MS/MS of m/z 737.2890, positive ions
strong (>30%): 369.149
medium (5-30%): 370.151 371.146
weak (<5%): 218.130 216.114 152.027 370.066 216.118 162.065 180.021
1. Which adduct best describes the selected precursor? [2M+H]+
2. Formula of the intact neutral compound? C20H21ClN4O
3. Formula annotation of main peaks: 218.130 C12H16N3O+
4. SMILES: Cn1nc(C(C)(C)C)c2cc(C(=O)N3Cc4cccc(Cl)c4C3)cnc21
5. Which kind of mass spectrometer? Bruker timsTOF Pro 2
6. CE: 20/40/60 eV combined
7. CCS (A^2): 270.2
